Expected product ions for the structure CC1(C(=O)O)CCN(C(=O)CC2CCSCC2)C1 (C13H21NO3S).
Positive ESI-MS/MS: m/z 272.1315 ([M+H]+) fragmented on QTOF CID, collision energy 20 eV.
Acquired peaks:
| m/z | rel. int. | ion |
|---|---|---|
| 99.027 | 12 | C5H7S+ |
| 112.076 | 4 | C6H10NO+ |
| 115.058 | 9 | C6H11S+ |
| 130.087 | 27 | C6H12NO2+ |
| 143.053 | 100 | C7H11OS+ |
| 272.132 | 15 | C13H22NO3S+ |
CCS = 161.6
